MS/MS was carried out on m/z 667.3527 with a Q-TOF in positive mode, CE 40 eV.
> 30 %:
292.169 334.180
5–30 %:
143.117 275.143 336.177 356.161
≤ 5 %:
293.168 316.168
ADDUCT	[2M+H]+
NEUTRAL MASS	333.1722
FORMULA	C14H27N3O4S
RDBE	3
GROUPS	amide, sulfonamide, piperidine
NAME	N-[1-(2-methanesulfonamido-4-methylpentanoyl)piperidin-3-yl]acetamide
SMILES	N(C(CC(C)C)C(=O)N1CCCC(NC(C)=O)C1)S(C)(=O)=O
